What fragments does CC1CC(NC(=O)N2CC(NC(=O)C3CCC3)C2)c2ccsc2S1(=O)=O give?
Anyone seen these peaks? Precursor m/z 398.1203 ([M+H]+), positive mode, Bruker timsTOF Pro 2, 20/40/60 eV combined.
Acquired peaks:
```text
155.119 → 100 [C8H15N2O+]
398.121 → 99 [C17H24N3O4S2+]
181.098 → 71 [C9H13N2O2+]
136.035 → 23
135.027 → 17 [C8H7S+]
153.067 → 16 [C7H9N2O2+]
137.043 → 12 [C8H9S+]
198.125 → 6 [C9H16N3O2+]
156.978 → 5 [C6H5OS2+]
117.067 → 4
127.088 → 4 [C6H11N2O+]
116.083 → 4 [C4H10N3O+]
```
CCS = 189.7
